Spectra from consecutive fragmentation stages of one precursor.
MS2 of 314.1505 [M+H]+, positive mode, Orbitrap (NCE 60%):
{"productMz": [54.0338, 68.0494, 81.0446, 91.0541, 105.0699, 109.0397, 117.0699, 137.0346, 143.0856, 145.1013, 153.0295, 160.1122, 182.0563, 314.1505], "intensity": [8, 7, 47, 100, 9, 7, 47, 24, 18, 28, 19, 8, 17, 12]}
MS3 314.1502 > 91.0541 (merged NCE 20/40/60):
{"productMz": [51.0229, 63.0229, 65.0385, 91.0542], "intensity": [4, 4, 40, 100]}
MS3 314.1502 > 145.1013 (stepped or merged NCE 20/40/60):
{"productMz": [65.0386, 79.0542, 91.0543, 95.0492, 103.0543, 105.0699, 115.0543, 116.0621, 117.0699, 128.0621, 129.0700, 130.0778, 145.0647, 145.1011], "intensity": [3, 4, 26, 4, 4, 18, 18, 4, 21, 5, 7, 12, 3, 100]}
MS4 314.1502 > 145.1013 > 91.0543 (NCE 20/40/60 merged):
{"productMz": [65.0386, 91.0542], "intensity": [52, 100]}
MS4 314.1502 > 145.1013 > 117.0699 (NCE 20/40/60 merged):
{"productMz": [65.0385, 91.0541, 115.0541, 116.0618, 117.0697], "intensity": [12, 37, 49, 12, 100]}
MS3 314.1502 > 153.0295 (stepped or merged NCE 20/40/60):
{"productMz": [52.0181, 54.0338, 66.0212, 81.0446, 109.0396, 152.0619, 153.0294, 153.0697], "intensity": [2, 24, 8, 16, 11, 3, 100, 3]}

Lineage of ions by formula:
C17H20N3O3+ -(C10H13N3O3)-> C7H7+
C17H20N3O3+ -(C6H7N3O3)-> C11H13+ -(C4H6)-> C7H7+
C17H20N3O3+ -(C6H7N3O3)-> C11H13+ -(C2H4)-> C9H9+
C17H20N3O3+ -(C11H15N)-> C6H5N2O3+
Question: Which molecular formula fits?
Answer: C17H19N3O3
Question: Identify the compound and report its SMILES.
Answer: Cn1nc(C(=O)O)cc1C(=O)N1CCC(Cc2ccccc2)C1
